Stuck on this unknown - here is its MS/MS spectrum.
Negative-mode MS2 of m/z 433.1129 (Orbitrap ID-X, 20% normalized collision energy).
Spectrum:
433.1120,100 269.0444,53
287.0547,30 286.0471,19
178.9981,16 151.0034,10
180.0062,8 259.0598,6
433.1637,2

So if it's [M-H]-, the molecule itself is 433.1129 + 1.0073 = 434.1202 Da.
Formula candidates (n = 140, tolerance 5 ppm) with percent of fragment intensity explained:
C22H23FO6S +0.6 ppm, 100%
C14H19FN6O9 +1.0 ppm, 100%
C21H22O10 -2.6 ppm, 100%
Candidate C21H22O10 preferred (-2.6 ppm, RDBE 11); candidates such as C22H23FO6S achieve the same coverage only with more heteroatom kinds.
Fragment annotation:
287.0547 C15H11O6-, loss of an anhydro-deoxyhexose (C6H10O4)
286.0471 C15H10O6-, loss of C6H11O4
269.0444 C15H9O5-, loss of C6H12O5
178.9981 C8H3O5-, loss of C13H18O5
151.0034 C7H3O4-, loss of C14H18O6
Product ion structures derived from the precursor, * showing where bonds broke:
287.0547 *OC1C(=O)c2c(O)cc(O)cc2OC1c1ccc(O)cc1
286.0471 *OC1C(=O)c2c(O)cc(O)cc2OC1c1ccc(O)cc1
269.0444 *C1C(=O)c2c(O)cc(O)cc2OC1c1ccc(O)cc1
151.0034 *Oc1cc(O)cc(O)c1C(*)=O
Classify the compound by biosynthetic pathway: Shikimates and Phenylpropanoids / Flavonoids
Name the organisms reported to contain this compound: Vitis vinifera, Smilax glabra, Smilax china, Engelhardia roxburghiana and others
Confirmed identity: Engeletin, C21H22O10, CC1OC(OC2C(=O)c3c(O)cc(O)cc3OC2c2ccc(O)cc2)C(O)C(O)C1O
